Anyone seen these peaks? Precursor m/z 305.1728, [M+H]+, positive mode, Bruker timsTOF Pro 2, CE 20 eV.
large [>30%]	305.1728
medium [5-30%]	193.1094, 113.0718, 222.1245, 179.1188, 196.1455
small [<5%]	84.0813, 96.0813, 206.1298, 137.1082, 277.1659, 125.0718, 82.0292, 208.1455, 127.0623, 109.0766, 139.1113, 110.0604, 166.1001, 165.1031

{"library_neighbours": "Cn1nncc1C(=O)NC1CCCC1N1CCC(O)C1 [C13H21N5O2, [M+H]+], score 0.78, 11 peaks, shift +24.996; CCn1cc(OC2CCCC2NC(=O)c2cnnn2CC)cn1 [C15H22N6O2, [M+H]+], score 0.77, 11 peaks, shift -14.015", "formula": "C14H20N6O2", "smiles": "CCn1cc(OC2CCCC2NC(=O)c2cnnn2C)cn1", "name": "N-[(1S,2R)-2-[(1-ethyl-1H-pyrazol-4-yl)oxy]cyclopentyl]-1-methyl-1H-1,2,3-triazole-5-carboxamide"}
